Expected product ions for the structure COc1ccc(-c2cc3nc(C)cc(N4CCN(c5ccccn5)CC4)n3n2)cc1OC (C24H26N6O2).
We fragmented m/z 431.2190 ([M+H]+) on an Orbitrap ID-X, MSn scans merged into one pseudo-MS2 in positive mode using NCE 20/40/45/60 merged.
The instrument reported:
mass/charge | Intensity | Annotation
147.091 | 100.0 | C9H11N2+
431.219 | 64.6 | C24H27N6O2+
96.044 | 39.7 | 
78.034 | 26.4 | C5H4N+
121.076 | 18.7 | C7H9N2+
311.150 | 13.1 | C17H19N4O2+
132.068 | 8.3 | C8H8N2+
131.060 | 8.1 | C8H7N2+
51.023 | 7.5 | C4H3+
295.119 | 7.3 | C16H15N4O2+
148.087 | 5.0 | C8H10N3+
119.060 | 3.5 | C7H7N2+
105.045 | 3.0 | C6H5N2+
